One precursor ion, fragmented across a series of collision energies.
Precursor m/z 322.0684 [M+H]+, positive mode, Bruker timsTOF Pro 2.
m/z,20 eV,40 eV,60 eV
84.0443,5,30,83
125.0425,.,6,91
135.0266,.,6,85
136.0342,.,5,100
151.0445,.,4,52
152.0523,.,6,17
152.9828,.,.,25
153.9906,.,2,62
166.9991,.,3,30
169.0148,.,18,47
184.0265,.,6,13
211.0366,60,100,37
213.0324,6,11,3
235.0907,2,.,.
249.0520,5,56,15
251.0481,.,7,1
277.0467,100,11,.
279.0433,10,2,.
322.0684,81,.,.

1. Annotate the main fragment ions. 277.0467 C13H13N2OS2+; 249.0520 C12H13N2S2+; 211.0366 C9H11N2S2+; 84.0443 C4H6NO+
2. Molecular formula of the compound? C14H15N3O2S2
3. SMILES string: Cc1ccc(-c2nc(NC(=O)C3CCC(=O)N3)sc2C)s1
